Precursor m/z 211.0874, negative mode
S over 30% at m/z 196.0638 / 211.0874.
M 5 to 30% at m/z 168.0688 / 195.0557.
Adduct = [M-H]-
Formula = C13H12N2O
Fragments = 196.0638 C12H8N2O-; 195.0557 C12H7N2O-; 168.0688 C11H8N2-
Np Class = Alkaloids / Tryptophan alkaloids / Carboline alkaloids
Smiles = COc1ccc2c(c1)[nH]c1c(C)nccc12
Name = Harmine
Instrument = Orbitrap ID-X
Collision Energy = merged NCE 20/30/60
